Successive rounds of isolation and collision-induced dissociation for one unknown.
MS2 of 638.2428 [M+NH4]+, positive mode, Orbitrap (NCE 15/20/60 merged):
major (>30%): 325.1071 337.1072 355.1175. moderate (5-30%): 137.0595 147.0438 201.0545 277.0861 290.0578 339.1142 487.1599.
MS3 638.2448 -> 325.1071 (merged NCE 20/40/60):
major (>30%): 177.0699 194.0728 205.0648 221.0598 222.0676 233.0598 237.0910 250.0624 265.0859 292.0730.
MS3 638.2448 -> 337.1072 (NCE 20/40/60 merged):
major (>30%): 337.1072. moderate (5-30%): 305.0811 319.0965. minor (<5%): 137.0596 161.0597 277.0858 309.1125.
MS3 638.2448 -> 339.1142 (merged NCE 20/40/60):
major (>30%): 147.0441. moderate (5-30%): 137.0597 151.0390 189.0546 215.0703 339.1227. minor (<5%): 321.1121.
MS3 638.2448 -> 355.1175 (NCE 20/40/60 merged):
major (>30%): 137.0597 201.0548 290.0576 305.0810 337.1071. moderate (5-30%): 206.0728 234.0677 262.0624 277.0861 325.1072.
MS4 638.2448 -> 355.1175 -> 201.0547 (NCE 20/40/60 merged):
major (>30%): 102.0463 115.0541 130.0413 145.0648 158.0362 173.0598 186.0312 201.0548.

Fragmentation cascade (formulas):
C30H40NO14+ -(C11H23NO9)-> C19H17O5+
C30H40NO14+ -(C10H23NO9)-> C20H17O5+
C30H40NO14+ -(C10H21NO8)-> C20H19O6+ -(C8H10O3)-> C12H9O3+
FORMULA	C30H36O14
SMILES	COc1cc(C2Oc3c(OC)cc(C=CC(=O)OCC4OC(OC(C)(C)C(=O)O)C(O)C(O)C4O)cc3C2CO)ccc1O
